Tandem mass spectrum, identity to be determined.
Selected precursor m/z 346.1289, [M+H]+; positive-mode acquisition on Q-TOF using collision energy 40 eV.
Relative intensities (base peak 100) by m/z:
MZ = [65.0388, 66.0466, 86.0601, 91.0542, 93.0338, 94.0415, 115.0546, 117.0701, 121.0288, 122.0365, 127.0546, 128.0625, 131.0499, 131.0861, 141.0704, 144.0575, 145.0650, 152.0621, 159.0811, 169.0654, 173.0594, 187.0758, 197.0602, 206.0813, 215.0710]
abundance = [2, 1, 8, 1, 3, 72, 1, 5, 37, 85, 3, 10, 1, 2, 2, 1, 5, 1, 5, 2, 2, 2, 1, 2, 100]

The [M+H]+ assignment implies a neutral mass of 346.1289 - 1.0073 = 345.1216 Da.
66 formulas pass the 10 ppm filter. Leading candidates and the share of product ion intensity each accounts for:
C18H19NO6 +1.1 ppm, 99%
C12H20N5O5P +4.1 ppm, 99%
C11H16FN7O5 +5.6 ppm, 99%
Result: C18H19NO6 (+1.1 ppm, RDBE 10). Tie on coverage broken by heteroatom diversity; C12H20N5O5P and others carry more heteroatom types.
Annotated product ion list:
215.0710 C13H11O3+, loss of C5H9NO3
145.0650 C10H9O+, loss of C8H11NO5
128.0625 C10H8+, loss of C8H12NO6
122.0365 C7H6O2+, loss of C11H14NO4
121.0288 C7H5O2+, loss of C11H15NO4
94.0415 C6H6O+, loss of C12H14NO5
86.0601 C4H8NO+, loss of C14H12O5
Annotated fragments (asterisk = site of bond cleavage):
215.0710 *C(=O)c1cc(COc2ccccc2)c(C)o1
122.0365 *Cc1cc(C(*)=O)oc1C
121.0288 *Cc1cc(C(*)=O)oc1C
94.0415 *Oc1ccccc1
Candidate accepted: Cc1oc(C(=O)N2CCOCC2C(=O)O)cc1COc1ccccc1, C18H19NO6.
